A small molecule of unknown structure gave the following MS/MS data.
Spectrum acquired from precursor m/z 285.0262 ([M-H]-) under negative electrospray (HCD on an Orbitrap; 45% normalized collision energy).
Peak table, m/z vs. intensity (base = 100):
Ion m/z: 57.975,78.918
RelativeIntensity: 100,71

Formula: C15H11ClN2S
Smiles: S=c1[nH]cc(-c2ccccc2)n1-c1cccc(Cl)c1
Name: 1-(3-chlorophenyl)-5-phenyl-1H-imidazole-2-thiol
